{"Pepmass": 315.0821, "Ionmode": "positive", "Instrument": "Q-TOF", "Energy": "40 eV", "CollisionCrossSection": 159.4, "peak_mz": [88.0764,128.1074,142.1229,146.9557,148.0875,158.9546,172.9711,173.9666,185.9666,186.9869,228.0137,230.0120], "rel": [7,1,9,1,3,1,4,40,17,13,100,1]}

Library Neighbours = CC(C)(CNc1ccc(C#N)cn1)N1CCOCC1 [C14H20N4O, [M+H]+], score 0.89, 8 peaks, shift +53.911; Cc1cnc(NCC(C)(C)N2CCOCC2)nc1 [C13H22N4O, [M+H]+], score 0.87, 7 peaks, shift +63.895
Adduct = [M+H]+
Formula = C12H19BrN4O
Neutral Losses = C4H9NO (morpholine) to 228.0137
Smiles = CC(C)(CNc1ncncc1Br)N1CCOCC1
Name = 5-bromo-N-[2-methyl-2-(morpholin-4-yl)propyl]pyrimidin-4-amine
